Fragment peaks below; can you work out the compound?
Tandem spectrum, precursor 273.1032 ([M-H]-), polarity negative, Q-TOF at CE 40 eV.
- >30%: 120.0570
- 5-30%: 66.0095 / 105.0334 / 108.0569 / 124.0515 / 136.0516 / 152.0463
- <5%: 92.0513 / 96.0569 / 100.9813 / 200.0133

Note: [M-H]- assumed; M = 273.1032 + 1.0073 = 274.1105 Da.
Q: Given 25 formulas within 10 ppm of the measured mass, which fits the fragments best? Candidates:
C8H12F2N8O +1.0 ppm, 99%
C10H18N4O3S +1.9 ppm, 100%
C12H19ClN2O3 +7.5 ppm, 100%
C11H19N2O4P +8.1 ppm, 100%
C12H16F2N2O3 -8.8 ppm, 97%
Fragment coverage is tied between C10H18N4O3S and C12H19ClN2O3; the assignment is C10H18N4O3S (+1.9 ppm, RDBE 4).
Candidate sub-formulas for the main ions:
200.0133 C6H6N3O3S-, loss of diethylamine (C4H11N)
66.0095 C2N3-, loss of C8H17NO3S
Give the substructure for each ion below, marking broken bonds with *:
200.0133 *C(=O)CS(=O)(=O)c1nnc(CC)[nH]1
66.0095 *c1nnc(*)[nH]1
Answer: N,N-diethyl-2-[(5-ethyl-4H-1,2,4-triazol-3-yl)sulfonyl]acetamide; C10H18N4O3S; CCc1nnc(S(=O)(=O)CC(=O)N(CC)CC)[nH]1
